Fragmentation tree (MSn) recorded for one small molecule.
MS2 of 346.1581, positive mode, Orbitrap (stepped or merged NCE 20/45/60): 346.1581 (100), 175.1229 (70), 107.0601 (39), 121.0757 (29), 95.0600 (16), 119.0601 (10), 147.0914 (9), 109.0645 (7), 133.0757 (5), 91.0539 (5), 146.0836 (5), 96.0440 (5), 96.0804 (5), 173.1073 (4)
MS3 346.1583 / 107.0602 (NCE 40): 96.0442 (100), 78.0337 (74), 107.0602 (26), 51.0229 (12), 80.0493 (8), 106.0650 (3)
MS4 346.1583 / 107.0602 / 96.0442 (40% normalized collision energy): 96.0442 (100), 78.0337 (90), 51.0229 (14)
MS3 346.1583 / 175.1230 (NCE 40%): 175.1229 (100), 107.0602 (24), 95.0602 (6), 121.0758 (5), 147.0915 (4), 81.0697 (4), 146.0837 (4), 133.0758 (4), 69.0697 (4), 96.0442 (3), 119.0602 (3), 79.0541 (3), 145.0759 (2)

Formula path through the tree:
C18H24N3O2S+, minus C12H17NO2S gives C6H7N2+
C18H24N3O2S+, minus C7H9NO2S gives C11H15N2+
ADDUCT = [M+H]+
FORMULA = C18H23N3O2S
SMILES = Cc1cccc(S(=O)(=O)NCC2CCN(c3ccccn3)CC2)c1
